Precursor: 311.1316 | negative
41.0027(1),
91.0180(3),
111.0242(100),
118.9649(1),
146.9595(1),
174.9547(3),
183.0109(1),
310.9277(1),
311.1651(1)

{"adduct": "[M-H]-", "neutral_mass": "312.1386", "formula": "C17H17FN4O", "smiles": "Fc1ccc(OCCNc2nccn3nc(C4CC4)cc23)cc1", "instrument": "Orbitrap ID-X", "collision_energy": "stepped or merged NCE 15/20/60"}
